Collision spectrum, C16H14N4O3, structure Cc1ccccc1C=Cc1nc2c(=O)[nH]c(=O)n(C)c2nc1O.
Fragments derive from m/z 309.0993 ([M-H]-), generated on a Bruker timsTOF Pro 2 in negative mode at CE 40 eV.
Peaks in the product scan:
Abundant, >30%: m/z 266.093, 309.099 [C16H13N4O3-]
Less abundant, 5-30%: m/z 157.066, 181.078, 223.075, 238.098, 239.082, 291.088 [C16H11N4O2-]
Collision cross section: 176.2
